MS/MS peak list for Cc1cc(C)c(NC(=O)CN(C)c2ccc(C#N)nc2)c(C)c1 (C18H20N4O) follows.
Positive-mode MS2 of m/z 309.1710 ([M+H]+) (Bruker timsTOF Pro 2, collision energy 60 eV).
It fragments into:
92.051 18 C6H6N+
103.031 24 C6H3N2+
104.038 44 C6H4N2+
105.045 34 C6H5N2+
118.041 18 C6H4N3+
118.053 23 C7H6N2+
119.061 45 C7H7N2+
130.041 20 C7H4N3+
131.048 17
132.056 100 C7H6N3+
146.072 78 C8H8N3+
159.044 17 C8H5N3O+
